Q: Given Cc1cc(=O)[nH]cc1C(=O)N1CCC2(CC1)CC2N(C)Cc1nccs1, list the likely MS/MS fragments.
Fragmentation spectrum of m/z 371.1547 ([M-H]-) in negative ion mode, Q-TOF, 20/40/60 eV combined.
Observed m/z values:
107.038 : 9
108.046 : 4 (C6H6NO-)
135.032 : 3
163.051 : 4 (C8H7N2O2-)
175.052 : 3 (C9H7N2O2-)
217.098 : 5 (C12H13N2O2-)
231.114 : 57 (C13H15N2O2-)
258.125 : 4 (C14H16N3O2-)
272.142 : 13 (C15H18N3O2-)
371.156 : 100 (C19H23N4O2S-)
CCS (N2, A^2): 202.1
